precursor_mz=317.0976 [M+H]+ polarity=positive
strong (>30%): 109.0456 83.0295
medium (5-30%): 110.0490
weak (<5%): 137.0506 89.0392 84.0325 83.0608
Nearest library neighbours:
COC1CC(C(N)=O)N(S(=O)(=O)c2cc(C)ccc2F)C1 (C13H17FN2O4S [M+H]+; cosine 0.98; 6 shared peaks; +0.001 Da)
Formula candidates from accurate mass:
C8H12F4N6O3 (-1.2 ppm), C13H17FN2O4S (+3.2 ppm), C15H15F3O4 (-6.1 ppm), C17H9FN6 (+9.7 ppm); 66 CHNOPSFCl formulas within 10 ppm
State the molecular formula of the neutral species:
C13H17FN2O4S
Peak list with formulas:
109.0456 C7H6F+
Proper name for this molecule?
N-[1-(4-fluoro-3-methylbenzenesulfonyl)azetidin-3-yl]-2-methoxyacetamide
SMILES:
C1C(NC(=O)COC)CN1S(=O)(=O)c1ccc(F)c(C)c1
Instrument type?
Bruker timsTOF Pro 2
Energy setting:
60 eV
Collision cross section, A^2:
168.4
